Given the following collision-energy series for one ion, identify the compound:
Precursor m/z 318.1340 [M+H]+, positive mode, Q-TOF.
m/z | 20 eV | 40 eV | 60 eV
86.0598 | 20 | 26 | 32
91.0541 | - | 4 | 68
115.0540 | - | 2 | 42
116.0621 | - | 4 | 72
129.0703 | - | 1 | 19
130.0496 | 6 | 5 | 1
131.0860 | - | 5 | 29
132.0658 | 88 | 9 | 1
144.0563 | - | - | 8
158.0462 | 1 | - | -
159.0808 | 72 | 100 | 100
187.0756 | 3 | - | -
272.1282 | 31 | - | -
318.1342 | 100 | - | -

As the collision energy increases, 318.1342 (C17H20NO5+) gives way to 159.0808 (C11H11O+) as the dominant ion.
Annotated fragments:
272.1282 C16H18NO3+, 159.0808 C11H11O+, 132.0658 C5H10NO3+, 131.0860 C10H11+, 129.0703 C10H9+, 116.0621 C9H8+, 115.0540 C9H7+, 86.0598 C4H8NO+
Best-fit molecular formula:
C17H19NO5
Suggested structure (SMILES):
Cc1ccc2c(CC(=O)N3CCOC(C(=O)O)C3)coc2c1C
